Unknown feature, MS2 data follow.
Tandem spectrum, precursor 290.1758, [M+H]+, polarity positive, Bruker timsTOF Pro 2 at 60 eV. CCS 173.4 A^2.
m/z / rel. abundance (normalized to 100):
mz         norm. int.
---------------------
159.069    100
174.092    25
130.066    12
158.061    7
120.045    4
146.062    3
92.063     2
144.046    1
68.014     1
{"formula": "C17H23NO3", "smiles": "c1(OCC(O)COC(C)C)cc(CC)nc2ccccc12", "name": "1-[(2-ethylquinolin-4-yl)oxy]-3-(propan-2-yloxy)propan-2-ol"}
